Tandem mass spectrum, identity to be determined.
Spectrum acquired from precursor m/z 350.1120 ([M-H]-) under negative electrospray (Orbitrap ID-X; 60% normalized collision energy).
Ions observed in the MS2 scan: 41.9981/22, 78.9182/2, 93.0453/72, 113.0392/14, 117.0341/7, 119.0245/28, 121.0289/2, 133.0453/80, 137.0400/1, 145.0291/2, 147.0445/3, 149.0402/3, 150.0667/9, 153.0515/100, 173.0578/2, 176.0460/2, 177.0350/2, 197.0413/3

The [M-H]- assignment implies a neutral mass of 350.1120 + 1.0073 = 351.1193 Da.
Mass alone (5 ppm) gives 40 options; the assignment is C17H16F3N3O2, error -0.5 ppm, RDBE 10.
Fragment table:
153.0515 C9H7F2-, loss of C8H8FN3O2
133.0453 C9H6F-, loss of C8H9F2N3O2
119.0245 C6H3N2O-, loss of C11H12F3NO
93.0453 C5H5N2-, loss of C12H10F3NO2
41.9981 CNO-, loss of C16H15F3N2O; cyanate
Substructure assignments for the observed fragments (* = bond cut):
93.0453 *Nc1ccc(*)cn1
This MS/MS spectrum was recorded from CNC(=O)c1ccc(NC(=O)C(C)c2ccc(C(F)(F)F)cc2)nc1, which has the formula C17H16F3N3O2.
